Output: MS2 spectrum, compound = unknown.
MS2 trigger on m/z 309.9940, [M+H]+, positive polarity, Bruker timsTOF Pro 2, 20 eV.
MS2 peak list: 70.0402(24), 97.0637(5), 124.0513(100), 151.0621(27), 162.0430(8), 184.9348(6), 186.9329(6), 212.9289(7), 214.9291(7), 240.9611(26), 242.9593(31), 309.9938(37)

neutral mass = 308.9861
precursor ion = C10H9BrN5O2+
fragments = 240.9611 C8H6BrN2O2+, 162.0430 C6H4N5O+, 70.0402 C2H4N3+
formula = C10H8BrN5O2
rdbe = 9
groups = furan, aryl bromide
name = 3-(5-bromofuran-2-yl)-5-[2-(1H-1,2,4-triazol-1-yl)ethyl]-1,2,4-oxadiazole
smiles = Brc1ccc(-c2noc(CCn3cncn3)n2)o1
